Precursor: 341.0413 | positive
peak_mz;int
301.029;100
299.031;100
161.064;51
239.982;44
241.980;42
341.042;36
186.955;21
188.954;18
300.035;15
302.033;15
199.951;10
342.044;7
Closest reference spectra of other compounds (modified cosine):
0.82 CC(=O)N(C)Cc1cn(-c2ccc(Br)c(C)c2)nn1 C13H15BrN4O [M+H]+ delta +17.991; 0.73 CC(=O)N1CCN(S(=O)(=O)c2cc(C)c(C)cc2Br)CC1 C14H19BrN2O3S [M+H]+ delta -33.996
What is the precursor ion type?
[M+H]+
Which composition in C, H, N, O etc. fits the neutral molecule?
C13H14BrFN4O
Top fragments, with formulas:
299.031 C11H13BrFN4+, 186.955 C7H5BrF+
How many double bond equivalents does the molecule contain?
8
Anyone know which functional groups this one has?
amide, benzene ring, aryl fluoride, aryl bromide
SMILES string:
CC(=O)N(C)Cc1cn(Cc2cc(Br)ccc2F)nn1
Known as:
N-({1-[(5-bromo-2-fluorophenyl)methyl]-1H-1,2,3-triazol-4-yl}methyl)-N-methylacetamide
MS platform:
Bruker timsTOF Pro 2
CE:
20 eV
CCS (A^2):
169.5
